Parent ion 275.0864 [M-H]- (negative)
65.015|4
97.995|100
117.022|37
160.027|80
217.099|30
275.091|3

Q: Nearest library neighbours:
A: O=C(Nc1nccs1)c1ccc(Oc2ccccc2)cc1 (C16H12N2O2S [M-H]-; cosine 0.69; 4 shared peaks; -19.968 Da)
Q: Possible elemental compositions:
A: C6H18ClFN6OS (+0.5 ppm), C10H19ClF2O4 (-1.1 ppm), C8H15F3N2O5 (+1.3 ppm), C14H16N2O2S (+1.5 ppm), C9H16F4N2OS (+6.3 ppm); 35 CHNOPSFCl formulas within 10 ppm
Q: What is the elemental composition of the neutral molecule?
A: C14H16N2O2S
Q: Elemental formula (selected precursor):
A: C14H15N2O2S-
Q: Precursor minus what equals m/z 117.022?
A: C7H12NOS
Q: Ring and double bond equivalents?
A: 8
Q: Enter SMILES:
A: CC(C)COc1ccc(C(=O)Nc2nccs2)cc1
Q: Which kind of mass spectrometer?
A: Bruker timsTOF Pro 2
Q: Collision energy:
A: 40 eV
Q: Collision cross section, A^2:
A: 172.1
